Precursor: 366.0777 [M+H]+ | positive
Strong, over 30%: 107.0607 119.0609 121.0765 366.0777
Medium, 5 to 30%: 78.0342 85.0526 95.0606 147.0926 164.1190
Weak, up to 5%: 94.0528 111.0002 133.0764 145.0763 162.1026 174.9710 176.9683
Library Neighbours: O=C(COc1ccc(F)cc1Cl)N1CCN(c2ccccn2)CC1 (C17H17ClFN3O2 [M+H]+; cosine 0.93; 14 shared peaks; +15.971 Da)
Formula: C17H17Cl2N3O2
Fragments: 121.0765 C7H9N2+, 119.0609 C7H7N2+, 107.0607 C6H7N2+
Smiles: n1ccccc1N1CCN(C(=O)COc2ccc(Cl)cc2Cl)CC1
Instrument: Bruker timsTOF Pro 2
Collision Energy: 20/40/60 eV combined
Ccs: 173.2
